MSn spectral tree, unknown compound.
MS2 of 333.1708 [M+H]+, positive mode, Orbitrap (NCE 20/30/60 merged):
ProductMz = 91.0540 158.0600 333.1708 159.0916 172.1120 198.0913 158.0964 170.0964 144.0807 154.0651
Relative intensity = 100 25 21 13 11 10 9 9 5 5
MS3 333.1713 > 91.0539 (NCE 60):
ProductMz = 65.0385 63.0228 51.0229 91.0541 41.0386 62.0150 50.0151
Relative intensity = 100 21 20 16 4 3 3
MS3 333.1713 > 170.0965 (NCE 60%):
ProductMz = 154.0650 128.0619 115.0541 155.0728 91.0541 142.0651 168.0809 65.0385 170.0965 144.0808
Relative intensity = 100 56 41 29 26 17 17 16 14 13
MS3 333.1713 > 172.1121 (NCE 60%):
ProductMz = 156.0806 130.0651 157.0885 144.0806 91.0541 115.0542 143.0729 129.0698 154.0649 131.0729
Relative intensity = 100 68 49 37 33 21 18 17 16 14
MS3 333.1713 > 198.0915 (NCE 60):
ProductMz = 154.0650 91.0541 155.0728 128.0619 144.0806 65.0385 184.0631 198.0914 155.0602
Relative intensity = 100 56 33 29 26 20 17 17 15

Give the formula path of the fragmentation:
C20H21N4O+ -(C13H14N4O)-> C7H7+
{"formula": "C20H20N4O", "smiles": "Cc1ccc(-n2nnc(C(=O)NCc3ccccc3)c2C2CC2)cc1"}
